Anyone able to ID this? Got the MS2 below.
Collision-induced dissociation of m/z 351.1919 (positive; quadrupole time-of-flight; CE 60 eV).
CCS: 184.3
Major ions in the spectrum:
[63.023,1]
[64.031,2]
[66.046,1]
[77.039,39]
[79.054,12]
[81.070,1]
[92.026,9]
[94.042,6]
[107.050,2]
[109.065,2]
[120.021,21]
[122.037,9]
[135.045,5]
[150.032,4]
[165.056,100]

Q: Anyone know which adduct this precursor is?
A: [M+H]+
Q: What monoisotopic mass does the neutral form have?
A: 350.1842
Q: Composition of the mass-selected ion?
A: C18H27N2O5+
Q: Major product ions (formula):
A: 165.056 C9H9O3+; 120.021 C7H4O2+; 77.039 C6H5+
Q: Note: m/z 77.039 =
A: C6H5+
Q: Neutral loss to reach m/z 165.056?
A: C9H18N2O2
Q: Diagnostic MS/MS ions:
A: 135.045 = methylenedioxybenzyl or methoxybenzoyl; 107.050 = hydroxybenzyl; 77.039 = phenyl
Q: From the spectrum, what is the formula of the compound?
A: C18H26N2O5
Q: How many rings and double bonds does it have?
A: 7
Q: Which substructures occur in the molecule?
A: amide, alcohol, methoxy, tertiary amine, benzene ring, piperidine
Q: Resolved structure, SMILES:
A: O=C(CC1(O)CCCN(Cc2cc(OC)c3c(c2)OCO3)C1)N(C)C
Q: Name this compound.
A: 2-{3-hydroxy-1-[(7-methoxy-1,3-dioxaindan-5-yl)methyl]piperidin-3-yl}-N,N-dimethylacetamide
